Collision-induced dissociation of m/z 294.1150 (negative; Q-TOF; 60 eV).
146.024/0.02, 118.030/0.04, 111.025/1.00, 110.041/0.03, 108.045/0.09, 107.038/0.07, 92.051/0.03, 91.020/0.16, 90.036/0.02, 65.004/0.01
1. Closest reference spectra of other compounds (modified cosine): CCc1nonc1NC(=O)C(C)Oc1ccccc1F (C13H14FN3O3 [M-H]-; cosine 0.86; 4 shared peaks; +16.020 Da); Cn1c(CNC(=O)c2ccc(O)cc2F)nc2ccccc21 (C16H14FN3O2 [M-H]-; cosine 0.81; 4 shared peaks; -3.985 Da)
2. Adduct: [M-H]-
3. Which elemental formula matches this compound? C15H18FNO4
4. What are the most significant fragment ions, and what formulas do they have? 111.025 C6H4FO-; 108.045 C6H6NO-; 107.038 C6H5NO-; 92.051 C6H6N-
5. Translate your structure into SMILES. CCC(Oc1ccccc1F)C(=O)N1CCC(C(=O)O)C1
